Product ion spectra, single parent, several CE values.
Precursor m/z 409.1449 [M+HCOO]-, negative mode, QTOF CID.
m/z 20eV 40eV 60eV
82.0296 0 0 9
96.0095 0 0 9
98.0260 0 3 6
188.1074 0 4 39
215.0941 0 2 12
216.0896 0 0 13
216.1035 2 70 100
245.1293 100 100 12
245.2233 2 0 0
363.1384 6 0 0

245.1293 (C14H17N2O2-) rules the low-energy spectrum, and 216.1035 (C13H14NO2-) rules the high-energy one.
{"fragments": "245.1293 C14H17N2O2-, 216.1035 C13H14NO2-, 188.1074 C12H14NO-", "formula": "C18H24N2O4S", "smiles": "CCC(NC(=O)C1CC(=O)N(C2CCS(=O)(=O)C2)C1)c1ccccc1"}
